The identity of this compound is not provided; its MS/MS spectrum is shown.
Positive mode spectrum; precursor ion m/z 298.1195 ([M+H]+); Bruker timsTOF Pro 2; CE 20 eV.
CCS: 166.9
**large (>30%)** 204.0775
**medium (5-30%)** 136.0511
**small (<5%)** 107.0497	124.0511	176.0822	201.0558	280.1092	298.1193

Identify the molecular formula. C16H15N3O3
Output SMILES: Cn1ccc(NC(=O)c2occc2COc2ccccc2)n1
Name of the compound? N-(1-methyl-1H-pyrazol-3-yl)-3-(phenoxymethyl)furan-2-carboxamide
